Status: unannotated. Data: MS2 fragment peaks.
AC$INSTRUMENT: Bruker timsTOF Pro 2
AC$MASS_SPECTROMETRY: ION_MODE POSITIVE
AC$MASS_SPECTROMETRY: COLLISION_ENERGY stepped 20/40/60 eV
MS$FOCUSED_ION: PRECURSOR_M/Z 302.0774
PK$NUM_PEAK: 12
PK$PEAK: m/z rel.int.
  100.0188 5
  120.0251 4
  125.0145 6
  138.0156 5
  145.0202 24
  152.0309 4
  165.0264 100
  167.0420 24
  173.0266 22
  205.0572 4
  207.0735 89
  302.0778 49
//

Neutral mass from [M+H]+: 302.0774 - 1.0073 = 301.0701 Da.
Of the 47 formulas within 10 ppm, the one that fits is C12H13F2N3O2S (+1.6 ppm, RDBE 7).
Fragment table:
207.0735 C11H9F2N2+, loss of CH5NO2S
205.0572 C11H7F2N2+, loss of CH7NO2S
167.0420 C8H5F2N2+, loss of C4H9NO2S
165.0264 C8H3F2N2+, loss of C4H11NO2S
152.0309 C8H4F2N+, loss of C4H10N2O2S
145.0202 C8H2FN2+, loss of C4H12FNO2S
138.0156 C7H2F2N+, loss of C5H12N2O2S
Assign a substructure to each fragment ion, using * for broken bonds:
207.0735 *C1CCN(c2c(F)cc(C#N)cc2F)C1
205.0572 *C1CCN(c2c(F)cc(C#N)cc2F)C1
138.0156 *c1c(F)cc(C#N)cc1F
The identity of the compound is CS(=O)(=O)NC1CCN(c2c(F)cc(C#N)cc2F)C1, formula C12H13F2N3O2S.
